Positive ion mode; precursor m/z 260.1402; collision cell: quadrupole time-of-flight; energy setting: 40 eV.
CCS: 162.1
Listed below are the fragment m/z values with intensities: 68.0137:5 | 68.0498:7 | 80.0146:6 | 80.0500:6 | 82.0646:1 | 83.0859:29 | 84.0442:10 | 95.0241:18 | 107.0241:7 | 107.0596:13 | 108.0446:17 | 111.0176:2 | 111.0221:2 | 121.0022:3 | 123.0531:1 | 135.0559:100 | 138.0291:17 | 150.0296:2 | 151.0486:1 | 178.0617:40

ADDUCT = [M+H]+
NEUTRAL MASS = 259.1321
PRECURSOR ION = C14H18N3O2+
FRAGMENTS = 178.0617 C8H8N3O2+, 138.0291 C5H4N3O2+, 135.0559 C7H7N2O+, 121.0022 C5HN2O2+, 107.0596 C6H7N2+, 83.0859 C6H11+
FORMULA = C14H17N3O2
RDBE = 8
GROUPS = nitrile; pyrimidine
SMILES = N#Cc1cn(C2CC2)c(=O)n(CC2CCCC2)c1=O
